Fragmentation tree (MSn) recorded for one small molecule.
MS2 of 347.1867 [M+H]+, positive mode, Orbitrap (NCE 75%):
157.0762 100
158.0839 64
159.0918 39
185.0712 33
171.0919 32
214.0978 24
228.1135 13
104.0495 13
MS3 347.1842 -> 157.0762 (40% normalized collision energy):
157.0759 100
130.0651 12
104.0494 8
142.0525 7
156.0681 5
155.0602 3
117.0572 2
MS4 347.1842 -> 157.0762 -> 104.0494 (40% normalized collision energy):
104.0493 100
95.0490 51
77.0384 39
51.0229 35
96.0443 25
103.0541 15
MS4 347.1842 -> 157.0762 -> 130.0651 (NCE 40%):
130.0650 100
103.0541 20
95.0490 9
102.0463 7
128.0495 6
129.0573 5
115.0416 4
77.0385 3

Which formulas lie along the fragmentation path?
C21H23N4O+ -(C11H14N2O)-> C10H9N2+ -(C3H3N)-> C7H6N+
C21H23N4O+ -(C11H14N2O)-> C10H9N2+ -(CHN)-> C9H8N+
Formula: C21H22N4O
Smiles: Cn1cc(-c2ccncc2)cc1C(=O)N1CCN(c2ccccc2)CC1
